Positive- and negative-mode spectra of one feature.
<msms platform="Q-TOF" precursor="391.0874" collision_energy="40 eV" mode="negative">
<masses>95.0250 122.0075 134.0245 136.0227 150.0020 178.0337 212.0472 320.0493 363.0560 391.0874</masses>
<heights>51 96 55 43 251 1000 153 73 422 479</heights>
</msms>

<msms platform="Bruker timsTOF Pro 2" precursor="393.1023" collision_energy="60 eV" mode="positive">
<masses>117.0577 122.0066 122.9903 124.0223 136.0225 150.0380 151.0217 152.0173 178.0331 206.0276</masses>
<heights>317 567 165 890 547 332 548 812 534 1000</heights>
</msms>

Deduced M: 392.0947 from 391.0874 as [M-H]-, 392.0950 from 393.1023 as [M+H]+.
Which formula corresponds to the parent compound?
C20H16N4O3S
Main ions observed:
from the [M-H]- precursor, 363.0560 C18H11N4O3S-, 212.0472 C11H6N3O2-, 178.0337 C9H8NOS-, 150.0020 C7H4NOS-, 122.0075 C6H4NS-
Structure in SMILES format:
O=C1CCSc2ccc(C(=O)Nc3cccc(Oc4cnccn4)c3)cc2N1
Structure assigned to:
4-oxo-N-[3-(pyrazin-2-yloxy)phenyl]-2,3,4,5-tetrahydro-1,5-benzothiazepine-7-carboxamide
